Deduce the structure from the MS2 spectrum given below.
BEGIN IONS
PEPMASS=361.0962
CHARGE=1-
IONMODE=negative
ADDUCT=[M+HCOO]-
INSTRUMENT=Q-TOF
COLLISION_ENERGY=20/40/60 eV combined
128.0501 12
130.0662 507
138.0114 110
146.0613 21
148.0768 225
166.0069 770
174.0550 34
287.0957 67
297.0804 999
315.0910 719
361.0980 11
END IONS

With [M+HCOO]- as the ion type, we get M = 361.0962 - 44.9982 = 316.0980.
Mass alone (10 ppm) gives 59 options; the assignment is C17H17ClN2O2, error +0.4 ppm, RDBE 10.
Given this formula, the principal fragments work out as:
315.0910 C17H16ClN2O2-, loss of formic acid from the adduct (CH2O2)
297.0804 C17H14ClN2O-, loss of CH4O3
287.0957 C16H16ClN2O-, loss of C2H2O3
166.0069 C8H5ClNO-, loss of C10H13NO3
148.0768 C9H10NO-, loss of C9H8ClNO3
138.0114 C7H5ClN-, loss of C11H13NO4
130.0662 C9H8N-, loss of C9H10ClNO4
For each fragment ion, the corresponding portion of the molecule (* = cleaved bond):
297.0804 *C1Cc2ccccc2C1NC(=O)NCc1cccc(Cl)c1
287.0957 *Cc1ccccc1C(*)NC(=O)NCc1cccc(Cl)c1
166.0069 *C(=O)NCc1cccc(Cl)c1
148.0768 *NC1c2ccccc2CC1O
On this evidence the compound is 1-[(3-chlorophenyl)methyl]-3-[(1R,2S)-2-hydroxy-2,3-dihydro-1H-inden-1-yl]urea (C17H17ClN2O2), SMILES O=C(NCc1cccc(Cl)c1)NC1c2ccccc2CC1O.
The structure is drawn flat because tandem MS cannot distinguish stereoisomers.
